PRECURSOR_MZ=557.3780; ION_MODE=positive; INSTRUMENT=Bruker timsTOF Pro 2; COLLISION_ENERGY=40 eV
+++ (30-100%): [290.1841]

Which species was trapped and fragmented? [2M+Na]+. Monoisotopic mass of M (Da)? 267.1947. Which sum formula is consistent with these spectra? C14H25N3O2. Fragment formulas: 290.1841 C14H25N3NaO2+.
